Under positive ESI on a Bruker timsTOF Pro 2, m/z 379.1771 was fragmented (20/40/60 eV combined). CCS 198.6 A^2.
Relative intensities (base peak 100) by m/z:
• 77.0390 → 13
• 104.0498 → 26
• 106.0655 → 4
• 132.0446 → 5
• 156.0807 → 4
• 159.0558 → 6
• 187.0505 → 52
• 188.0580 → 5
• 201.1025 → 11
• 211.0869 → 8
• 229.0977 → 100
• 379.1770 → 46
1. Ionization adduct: [M+H]+
2. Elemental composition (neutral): C21H22N4O3
3. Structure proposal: C(C)COc1cn(-c2ccccc2)nc1C(=O)N1CC(C)Oc2ncccc21
